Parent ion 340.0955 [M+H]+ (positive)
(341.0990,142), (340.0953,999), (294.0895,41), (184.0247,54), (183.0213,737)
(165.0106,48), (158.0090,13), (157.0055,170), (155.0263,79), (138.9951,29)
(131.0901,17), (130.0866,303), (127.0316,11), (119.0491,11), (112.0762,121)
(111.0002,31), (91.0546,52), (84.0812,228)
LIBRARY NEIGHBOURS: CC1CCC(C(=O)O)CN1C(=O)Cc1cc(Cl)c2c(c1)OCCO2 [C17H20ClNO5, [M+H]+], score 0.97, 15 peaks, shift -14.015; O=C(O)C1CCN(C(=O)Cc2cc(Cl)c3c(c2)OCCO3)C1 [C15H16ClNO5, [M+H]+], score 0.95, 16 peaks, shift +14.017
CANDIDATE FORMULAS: C11H21ClF3NO3S (-0.2 ppm), C16H18ClNO5 (+2.6 ppm), C18H9N7O (+4.0 ppm); 83 CHNOPSFCl formulas within 10 ppm
FORMULA: C16H18ClNO5
DIAGNOSTIC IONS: 91.0546 = benzyl/tropylium
SMILES: O=C(Cc1cc(Cl)c2c(c1)OCCO2)N1CCC(C)(C(=O)O)C1
INSTRUMENT: Bruker timsTOF Pro 2
COLLISION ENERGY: 20/40/60 eV combined
CCS: 179.7
